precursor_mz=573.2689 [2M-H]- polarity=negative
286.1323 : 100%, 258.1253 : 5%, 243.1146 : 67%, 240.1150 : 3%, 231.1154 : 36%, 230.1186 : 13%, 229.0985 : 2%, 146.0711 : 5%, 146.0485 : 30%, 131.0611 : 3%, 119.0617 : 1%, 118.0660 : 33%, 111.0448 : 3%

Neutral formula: C14H17N5O2. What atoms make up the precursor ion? C28H33N10O4-. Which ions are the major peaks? 286.1323 C14H16N5O2-; 118.0660 C8H8N-. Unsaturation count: 9. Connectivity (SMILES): O=C(Nc1cccc(Cc2nn[nH]n2)c1)C1CCCCO1. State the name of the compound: N-{3-[(2H-1,2,3,4-tetrazol-5-yl)methyl]phenyl}oxane-2-carboxamide. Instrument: Bruker timsTOF Pro 2. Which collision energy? 60 eV. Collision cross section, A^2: 226.8.
